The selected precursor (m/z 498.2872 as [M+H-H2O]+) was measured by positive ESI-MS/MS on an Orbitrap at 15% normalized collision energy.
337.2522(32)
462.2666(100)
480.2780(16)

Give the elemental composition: C26H45NO7S. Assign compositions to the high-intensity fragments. 480.2780 C26H42NO5S+; 462.2666 C26H40NO4S+; 337.2522 C24H33O+. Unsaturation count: 5. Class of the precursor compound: Lipids and lipid-like molecules / Steroids and steroid derivatives. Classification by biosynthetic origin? Terpenoids / Steroids / Cholane steroids. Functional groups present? amide; alcohol; sulfonic acid; steroid-type tetracycle. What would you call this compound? Taurocholic acid. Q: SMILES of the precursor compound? CC(CCC(=O)NCCS(=O)(=O)O)C1CCC2C3C(O)CC4CC(O)CCC4(C)C3CC(O)C12C. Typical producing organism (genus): Homo.
